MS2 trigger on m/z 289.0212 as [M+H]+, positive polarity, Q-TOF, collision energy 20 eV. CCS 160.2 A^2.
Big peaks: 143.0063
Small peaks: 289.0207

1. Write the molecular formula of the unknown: C11H10ClFN2O2S
2. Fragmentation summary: 143.0063 C7H5ClF+
3. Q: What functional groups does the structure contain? sulfone; benzene ring; imidazole; aryl fluoride; aryl chloride
4. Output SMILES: CS(=O)(=O)c1nccn1Cc1ccc(F)c(Cl)c1
